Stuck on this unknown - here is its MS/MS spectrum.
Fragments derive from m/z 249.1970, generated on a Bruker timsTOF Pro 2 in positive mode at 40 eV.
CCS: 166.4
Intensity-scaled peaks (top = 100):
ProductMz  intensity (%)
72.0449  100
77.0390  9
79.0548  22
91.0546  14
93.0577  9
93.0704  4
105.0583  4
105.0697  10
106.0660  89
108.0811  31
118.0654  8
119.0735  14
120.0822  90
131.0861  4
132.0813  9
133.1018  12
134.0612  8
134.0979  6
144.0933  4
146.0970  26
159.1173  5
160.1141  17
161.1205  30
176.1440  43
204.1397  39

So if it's [M+H]+, the molecule itself is 249.1970 - 1.0073 = 248.1897 Da.
Only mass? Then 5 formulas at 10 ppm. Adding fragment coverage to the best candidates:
C12H25FN2O2 -1.1 ppm, 43%
C13H29O2P -3.2 ppm, 0%
C15H24N2O +3.5 ppm, 100%
C8H21FN8 +9.7 ppm, 37%
C15H24N2O explains the most fragment signal, so it is taken as the formula (+3.5 ppm, 5 rings plus double bonds).
Going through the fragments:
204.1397 C13H18NO+, loss of dimethylamine or ethylamine (C2H7N)
176.1440 C12H18N+, loss of C3H7NO
161.1205 C11H15N+, loss of C4H10NO
120.0822 C8H10N+, loss of C7H15NO
108.0811 C7H10N+, loss of C8H15NO
106.0660 C7H8N+, loss of C8H17NO
72.0449 C3H6NO+, loss of C12H19N
Each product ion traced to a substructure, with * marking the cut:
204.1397 *C(=O)c1cccc(NCC(C)(C)C)c1C
176.1440 *c1cccc(NCC(C)(C)C)c1C
120.0822 *CNc1cccc(*)c1C
108.0811 *Nc1cccc(*)c1C
Correct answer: Cc1c(NCC(C)(C)C)cccc1C(=O)N(C)C with formula C15H24N2O
